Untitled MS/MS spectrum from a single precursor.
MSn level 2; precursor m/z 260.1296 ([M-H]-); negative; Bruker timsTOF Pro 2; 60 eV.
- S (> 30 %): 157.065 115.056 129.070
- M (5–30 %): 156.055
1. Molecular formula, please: C15H19NO3
2. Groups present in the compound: carboxylic acid, amide, benzene ring
3. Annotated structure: CCN(CC(=O)O)C(=O)C1CC1c1ccccc1C
